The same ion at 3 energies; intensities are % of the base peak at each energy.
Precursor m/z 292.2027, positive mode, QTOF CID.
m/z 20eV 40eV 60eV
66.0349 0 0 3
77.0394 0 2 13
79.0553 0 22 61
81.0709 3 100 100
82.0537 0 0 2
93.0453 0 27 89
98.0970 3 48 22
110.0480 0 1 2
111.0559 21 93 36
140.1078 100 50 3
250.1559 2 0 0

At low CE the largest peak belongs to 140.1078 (C8H14NO+); by high CE, 81.0709 (C6H9+) is largest.
- How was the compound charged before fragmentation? [M+H]+
- Peak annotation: 140.1078 C8H14NO+, 111.0559 C5H7N2O+, 98.0970 C6H12N+, 93.0453 C5H5N2+, 81.0709 C6H9+, 79.0553 C6H7+, 77.0394 C6H5+
- Neutral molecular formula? C16H25N3O2
- Structure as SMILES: C(C)(C)Oc1ncccc1NC1CCC(NC(C)=O)CC1
